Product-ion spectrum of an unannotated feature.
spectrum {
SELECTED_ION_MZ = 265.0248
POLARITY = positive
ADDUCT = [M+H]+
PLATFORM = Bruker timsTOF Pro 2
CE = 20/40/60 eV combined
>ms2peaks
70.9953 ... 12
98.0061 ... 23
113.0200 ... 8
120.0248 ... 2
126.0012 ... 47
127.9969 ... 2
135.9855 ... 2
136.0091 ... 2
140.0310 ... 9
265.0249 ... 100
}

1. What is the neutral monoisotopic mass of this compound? 264.0169
2. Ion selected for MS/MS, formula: C12H7F2N2OS+
3. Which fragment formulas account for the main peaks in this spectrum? 113.0200 C6H3F2+
4. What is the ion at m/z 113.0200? C6H3F2+
5. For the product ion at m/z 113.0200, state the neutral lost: C6H4N2OS
6. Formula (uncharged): C12H6F2N2OS
7. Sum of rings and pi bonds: 10
8. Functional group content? benzene ring; thiophene; pyrimidine; aryl fluoride
9. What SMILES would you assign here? Fc1ccc(F)c(Oc2ncnc3ccsc23)c1
